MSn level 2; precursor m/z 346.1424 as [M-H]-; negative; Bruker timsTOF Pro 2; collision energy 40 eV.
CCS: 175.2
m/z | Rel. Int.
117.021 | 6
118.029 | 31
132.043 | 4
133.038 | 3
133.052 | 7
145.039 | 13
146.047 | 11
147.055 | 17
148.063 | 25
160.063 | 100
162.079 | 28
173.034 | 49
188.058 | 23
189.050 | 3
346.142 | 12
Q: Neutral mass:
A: 347.1495
Q: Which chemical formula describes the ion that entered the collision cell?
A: C18H16N7O-
Q: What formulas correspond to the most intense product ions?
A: 188.058 C8H6N5O-, 173.034 C7H3N5O-, 162.079 C7H8N5-, 160.063 C7H6N5-, 148.063 C6H6N5-
Q: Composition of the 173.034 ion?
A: C7H3N5O-
Q: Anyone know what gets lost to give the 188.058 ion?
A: C10H10N2
Q: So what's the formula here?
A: C18H17N7O
Q: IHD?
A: 14
Q: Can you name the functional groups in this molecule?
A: amide; aniline nitrogen; benzene ring; pyridine; imidazole; pyrimidine
Q: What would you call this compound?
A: 2-[methyl(7H-purin-6-yl)amino]-N-[(quinolin-8-yl)methyl]acetamide
Q: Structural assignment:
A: CN(CC(=O)NCc1cccc2cccnc12)c1ncnc2nc[nH]c12
